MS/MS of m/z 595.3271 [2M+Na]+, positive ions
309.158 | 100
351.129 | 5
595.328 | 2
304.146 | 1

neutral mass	286.1681
formula	C17H22N2O2
fragments	309.158 C17H22N2NaO2+
instrument	Bruker timsTOF Pro 2
collision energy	20/40/60 eV combined
ccs	243.3
